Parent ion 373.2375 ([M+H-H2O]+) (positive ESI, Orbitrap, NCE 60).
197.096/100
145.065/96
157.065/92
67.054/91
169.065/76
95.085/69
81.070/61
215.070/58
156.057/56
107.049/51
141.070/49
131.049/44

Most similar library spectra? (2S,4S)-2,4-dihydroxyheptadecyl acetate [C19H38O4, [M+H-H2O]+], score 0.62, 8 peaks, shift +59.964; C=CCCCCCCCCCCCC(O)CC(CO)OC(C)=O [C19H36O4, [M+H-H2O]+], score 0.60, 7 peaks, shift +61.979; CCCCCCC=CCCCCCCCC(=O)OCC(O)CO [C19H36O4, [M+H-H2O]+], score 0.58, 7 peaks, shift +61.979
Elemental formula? C23H34O5
Major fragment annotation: 197.096 C14H13O+, 157.065 C11H9O+, 145.065 C10H9O+
Based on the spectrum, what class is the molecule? Phenoxyacetic acid derivatives
Assigned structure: CCCCCC(O)CCC1C(O)CC2Cc3c(cccc3OCC(=O)O)CC21
Name: Treprostinil
